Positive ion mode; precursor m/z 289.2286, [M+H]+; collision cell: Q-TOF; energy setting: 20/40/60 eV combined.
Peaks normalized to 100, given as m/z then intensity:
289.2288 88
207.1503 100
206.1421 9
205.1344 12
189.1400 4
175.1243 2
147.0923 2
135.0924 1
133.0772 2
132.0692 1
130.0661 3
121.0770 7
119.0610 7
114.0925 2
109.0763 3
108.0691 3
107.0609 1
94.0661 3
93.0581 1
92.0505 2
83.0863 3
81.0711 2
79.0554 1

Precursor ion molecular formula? C18H29N2O+. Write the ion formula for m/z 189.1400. C12H17N2+. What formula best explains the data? C18H28N2O. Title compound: (1-{2-[(1-cyclobutylethyl)amino]phenyl}piperidin-4-yl)methanol. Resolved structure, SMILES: CC(Nc1ccccc1N1CCC(CO)CC1)C1CCC1.
